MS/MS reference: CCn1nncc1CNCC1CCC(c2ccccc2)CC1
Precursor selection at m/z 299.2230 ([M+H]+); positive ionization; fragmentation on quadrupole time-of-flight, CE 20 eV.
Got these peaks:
#mz, INTENSITY, annotation
299.2235, 91, C18H27N4+
271.2174, 76, 
242.1778, 2, 
216.1752, 3, 
202.1594, 100, C14H20N+
171.1171, 5, C13H15+
129.0700, 3, C10H9+
110.0717, 19, C5H8N3+
99.0922, 4, 
98.0718, 40, C4H8N3+
91.0548, 5, C7H7+
82.0404, 2, C3H4N3+
70.0657, 3, C4H8N+
70.0405, 3, C2H4N3+
Collision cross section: 188.4
